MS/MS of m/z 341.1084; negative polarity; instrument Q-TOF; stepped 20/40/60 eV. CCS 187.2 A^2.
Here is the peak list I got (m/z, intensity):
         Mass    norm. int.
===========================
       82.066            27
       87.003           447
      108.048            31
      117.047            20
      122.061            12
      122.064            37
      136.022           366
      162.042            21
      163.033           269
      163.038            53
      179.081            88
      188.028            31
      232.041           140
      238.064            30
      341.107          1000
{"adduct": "[M-H]-", "candidate_formulas": "C17H18N4O2S (+1.8 ppm), C16H23ClN2O2S (-3.5 ppm), C14H20Cl2N6 (+8.8 ppm); 78 CHNOPSFCl formulas within 10 ppm", "formula": "C17H18N4O2S", "smiles": "Cc1ccc(C(C)NC(=O)NCc2nnc(-c3ccccc3)s2)o1"}
